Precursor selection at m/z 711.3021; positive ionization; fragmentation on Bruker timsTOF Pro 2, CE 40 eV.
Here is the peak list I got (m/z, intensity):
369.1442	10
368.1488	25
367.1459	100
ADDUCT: [2M+Na]+
FORMULA: C19H24N2O2S
PRECURSOR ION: C38H48N4NaO4S2+
